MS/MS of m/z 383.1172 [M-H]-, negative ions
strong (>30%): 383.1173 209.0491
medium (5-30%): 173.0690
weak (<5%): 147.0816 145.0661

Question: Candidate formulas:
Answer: C21H21ClN2O3 (+1.1 ppm), C14H26ClFN4OS2 (+6.3 ppm), C12H14F2N10O3 (+6.9 ppm), C12H22F2N6O2S2 (+8.1 ppm), C17H25ClN4S2 (+9.3 ppm); 139 CHNOPSFCl formulas within 10 ppm
Question: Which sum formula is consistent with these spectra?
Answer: C21H21ClN2O3
Question: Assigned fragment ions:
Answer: 209.0491 C10H10ClN2O-
Question: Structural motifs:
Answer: amide; lactam; benzene ring; aryl chloride
Question: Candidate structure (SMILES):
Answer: O=C(CC1CCOc2ccccc21)Nc1cc(N2CCCC2=O)ccc1Cl
Question: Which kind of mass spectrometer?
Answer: Bruker timsTOF Pro 2
Question: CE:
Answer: 20/40/60 eV combined
Question: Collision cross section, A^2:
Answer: 199.3
